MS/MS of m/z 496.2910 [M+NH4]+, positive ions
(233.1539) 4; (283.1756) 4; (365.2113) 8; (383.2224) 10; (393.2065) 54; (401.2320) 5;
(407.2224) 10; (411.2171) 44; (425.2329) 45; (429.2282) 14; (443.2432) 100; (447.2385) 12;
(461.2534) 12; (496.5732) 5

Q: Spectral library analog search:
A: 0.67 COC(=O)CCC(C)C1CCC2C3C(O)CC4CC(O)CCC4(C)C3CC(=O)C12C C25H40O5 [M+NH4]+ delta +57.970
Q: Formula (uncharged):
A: C26H38O8
Q: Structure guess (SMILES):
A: C=C1CC2C(C)(CCC(=O)O)C(C(C)(C)O)CCC2(C)C2(C(=O)OC)C(=O)C(C)(O)C(=O)C12C
Q: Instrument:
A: Orbitrap ID-X
Q: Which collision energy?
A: 15% (normalized)
